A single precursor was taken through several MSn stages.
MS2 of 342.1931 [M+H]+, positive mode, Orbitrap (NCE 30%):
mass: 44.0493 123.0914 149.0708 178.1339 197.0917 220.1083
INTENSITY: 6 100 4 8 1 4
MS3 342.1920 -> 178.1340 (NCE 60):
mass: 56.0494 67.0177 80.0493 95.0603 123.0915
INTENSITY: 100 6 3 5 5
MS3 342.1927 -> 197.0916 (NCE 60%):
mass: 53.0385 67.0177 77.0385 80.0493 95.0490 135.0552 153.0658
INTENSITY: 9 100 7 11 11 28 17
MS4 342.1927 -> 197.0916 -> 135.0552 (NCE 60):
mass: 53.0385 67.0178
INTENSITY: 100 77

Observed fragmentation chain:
C18H24N5O2+ -(C8H8N2O2)-> C10H16N3+
Formula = C18H23N5O2
Smiles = CCn1cnc2c1CCN(C(C)C(=O)Nc1ccc(C(N)=O)cc1)C2
